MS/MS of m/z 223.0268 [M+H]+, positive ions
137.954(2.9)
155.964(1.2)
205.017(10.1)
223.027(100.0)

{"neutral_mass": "222.0196", "formula": "C10H7ClN2O2", "smiles": "O=C(O)c1ccn(-c2cccc(Cl)c2)n1", "name": "1-(3-chlorophenyl)-1H-pyrazole-3-carboxylic acid", "instrument": "Orbitrap ID-X", "collision_energy": "NCE 20%"}
